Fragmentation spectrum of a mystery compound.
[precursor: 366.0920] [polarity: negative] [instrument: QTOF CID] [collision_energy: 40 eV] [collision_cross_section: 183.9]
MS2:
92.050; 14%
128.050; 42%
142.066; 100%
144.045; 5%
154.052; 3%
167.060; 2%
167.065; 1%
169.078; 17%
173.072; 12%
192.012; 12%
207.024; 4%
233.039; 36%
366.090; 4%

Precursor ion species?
[M-H]-
Theoretical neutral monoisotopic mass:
367.0991
What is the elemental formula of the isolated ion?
C19H16N3O3S-
Assign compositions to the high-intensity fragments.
233.039 C11H9N2O2S-, 192.012 C9H6NO2S-, 173.072 C10H9N2O-, 144.045 C9H6NO-, 142.066 C10H8N-, 92.050 C6H6N-
Peak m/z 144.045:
C9H6NO-
What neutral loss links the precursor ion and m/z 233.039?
C8H7NO
Which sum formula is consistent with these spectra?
C19H17N3O3S
How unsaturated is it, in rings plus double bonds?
13
Substructure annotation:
lactam, sulfonamide, benzene ring, pyridine
Enter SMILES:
O=C1C(NS(=O)(=O)c2cccc3cnccc23)CCN1c1ccccc1
